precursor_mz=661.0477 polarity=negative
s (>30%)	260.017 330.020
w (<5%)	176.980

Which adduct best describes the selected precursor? [2M-H]-. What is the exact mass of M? 331.0272. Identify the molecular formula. C9H12F3N3O3S2. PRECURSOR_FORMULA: C18H23F6N6O6S4-. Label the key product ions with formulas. 330.020 C9H11F3N3O3S2-. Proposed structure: Cc1nc(N2CCC(O)(C(F)(F)F)C2)sc1S(N)(=O)=O. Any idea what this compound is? 2-[3-hydroxy-3-(trifluoromethyl)pyrrolidin-1-yl]-4-methyl-1,3-thiazole-5-sulfonamide. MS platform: Bruker timsTOF Pro 2. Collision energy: 40 eV. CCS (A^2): 219.7.
